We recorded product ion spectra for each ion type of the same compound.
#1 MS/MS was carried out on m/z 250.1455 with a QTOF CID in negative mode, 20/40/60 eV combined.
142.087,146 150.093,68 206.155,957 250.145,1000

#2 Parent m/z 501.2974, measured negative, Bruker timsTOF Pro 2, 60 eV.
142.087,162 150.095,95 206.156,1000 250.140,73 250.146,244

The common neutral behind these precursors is 251.1528 from 250.1455 as [M-H]-; 251.1523 from 501.2974 as [2M-H]-.
{"formula": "C14H21NO3", "fragments": "from the [M-H]- precursor, 206.155 C13H20NO-; 150.093 C9H12NO-; 142.087 C7H12NO2-", "smiles": "C(=O)(C1CC=CCC1)N1CC(C(=O)O)CCC1C"}
